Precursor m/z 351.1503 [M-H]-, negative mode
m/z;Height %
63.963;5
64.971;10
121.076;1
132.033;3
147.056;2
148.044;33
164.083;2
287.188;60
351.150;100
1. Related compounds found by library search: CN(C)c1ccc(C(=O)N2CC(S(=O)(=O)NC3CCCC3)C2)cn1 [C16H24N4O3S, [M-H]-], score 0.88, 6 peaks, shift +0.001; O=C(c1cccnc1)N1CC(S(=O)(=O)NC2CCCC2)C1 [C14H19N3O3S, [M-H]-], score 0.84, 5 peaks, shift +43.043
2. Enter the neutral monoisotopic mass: 352.1569
3. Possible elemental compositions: C16H24N4O3S (+1.9 ppm), C23H25ClO (-5.2 ppm), C11H24F4N4O2S (+5.6 ppm), C15H28O7S (+5.7 ppm); 59 CHNOPSFCl formulas within 10 ppm
4. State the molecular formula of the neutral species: C16H24N4O3S
5. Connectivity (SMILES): CN(C)c1ncccc1C(=O)N1CC(S(=O)(=O)NC2CCCC2)C1
6. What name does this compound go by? N-cyclopentyl-1-[2-(dimethylamino)pyridine-3-carbonyl]azetidine-3-sulfonamide
7. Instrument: Bruker timsTOF Pro 2
8. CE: stepped 20/40/60 eV
9. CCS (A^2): 185.5
